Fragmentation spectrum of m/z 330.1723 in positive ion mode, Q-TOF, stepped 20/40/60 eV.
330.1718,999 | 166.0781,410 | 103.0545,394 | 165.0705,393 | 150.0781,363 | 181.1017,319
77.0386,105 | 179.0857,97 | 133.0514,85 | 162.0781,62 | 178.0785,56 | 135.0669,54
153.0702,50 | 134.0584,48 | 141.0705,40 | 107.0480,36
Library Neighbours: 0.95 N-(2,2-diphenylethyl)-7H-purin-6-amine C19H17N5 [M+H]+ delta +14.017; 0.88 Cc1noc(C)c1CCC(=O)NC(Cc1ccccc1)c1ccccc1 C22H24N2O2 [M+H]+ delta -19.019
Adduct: [M+H]+
Formula: C20H19N5
Precursor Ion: C20H20N5+
Smiles: Cn1cnc2c(NCC(c3ccccc3)c3ccccc3)ncnc21
